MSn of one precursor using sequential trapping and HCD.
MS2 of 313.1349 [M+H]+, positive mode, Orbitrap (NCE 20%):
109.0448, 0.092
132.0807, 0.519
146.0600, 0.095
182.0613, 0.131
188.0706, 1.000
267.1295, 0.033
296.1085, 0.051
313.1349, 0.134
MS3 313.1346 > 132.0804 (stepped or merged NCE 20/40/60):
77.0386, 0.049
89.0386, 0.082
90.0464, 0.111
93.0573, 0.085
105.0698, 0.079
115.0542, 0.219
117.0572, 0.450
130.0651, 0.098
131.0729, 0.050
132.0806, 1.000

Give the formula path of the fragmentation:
C18H18FN2O2+ -(C9H8FNO2)-> C9H10N+
Formula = C18H17FN2O2
Name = N-(2-fluorobenzyl)tryptophan
Smiles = O=C(O)C(Cc1c[nH]c2ccccc12)NCc1ccccc1F
